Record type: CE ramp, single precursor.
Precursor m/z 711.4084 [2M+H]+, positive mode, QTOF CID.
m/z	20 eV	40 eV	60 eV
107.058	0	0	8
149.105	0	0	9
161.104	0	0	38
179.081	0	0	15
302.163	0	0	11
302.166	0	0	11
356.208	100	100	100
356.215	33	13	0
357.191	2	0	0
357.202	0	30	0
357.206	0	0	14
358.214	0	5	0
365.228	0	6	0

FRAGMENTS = 356.208 C19H26N5O2+; 302.163 C15H20N5O2+; 179.081 C9H11N2O2+
FORMULA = C19H25N5O2
SMILES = CC1Cc2c(C(=O)N3CCc4c(ncn4C4CCC4)C3)n[nH]c2C(C)O1
